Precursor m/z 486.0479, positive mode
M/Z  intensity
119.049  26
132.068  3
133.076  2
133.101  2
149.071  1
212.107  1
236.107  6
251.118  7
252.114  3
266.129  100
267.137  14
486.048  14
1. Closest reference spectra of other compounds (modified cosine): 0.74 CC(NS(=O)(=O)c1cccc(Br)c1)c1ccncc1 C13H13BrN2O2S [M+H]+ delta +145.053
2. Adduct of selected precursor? [M+H]+
3. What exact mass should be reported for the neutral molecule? 485.0409
4. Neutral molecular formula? C22H20BrN3O3S
5. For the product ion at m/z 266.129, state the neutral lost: C6H5BrO2S
6. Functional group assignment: amide; sulfonamide; benzene ring; aryl bromide
7. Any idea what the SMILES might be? CC(=NNS(=O)(=O)c1ccc(Br)cc1)c1ccc(NC(=O)c2ccccc2C)cc1
8. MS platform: Orbitrap ID-X
9. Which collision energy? NCE 30
